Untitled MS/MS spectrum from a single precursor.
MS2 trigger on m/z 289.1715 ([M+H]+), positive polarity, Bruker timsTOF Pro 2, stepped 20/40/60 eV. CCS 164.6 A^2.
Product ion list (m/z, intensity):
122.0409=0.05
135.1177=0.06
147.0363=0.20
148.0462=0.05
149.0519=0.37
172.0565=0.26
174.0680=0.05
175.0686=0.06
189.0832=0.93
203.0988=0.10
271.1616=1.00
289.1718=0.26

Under [M+H]+, neutral M equals 289.1715 - 1.0073 = 288.1642 Da.
15 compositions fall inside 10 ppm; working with C17H21FN2O (+1.5 ppm; RDBE 8).
Main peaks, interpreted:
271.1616 C17H20FN2+, loss of water (H2O)
189.0832 C11H10FN2+, loss of C6H12O
172.0565 C11H7FN+, loss of C6H15NO
149.0519 C8H6FN2+, loss of C9H16O
147.0363 C8H4FN2+, loss of C9H18O
Compound: c1(F)cccc(N2CCCC2C2CCCCC2O)c1C#N; Formula: C17H21FN2O
The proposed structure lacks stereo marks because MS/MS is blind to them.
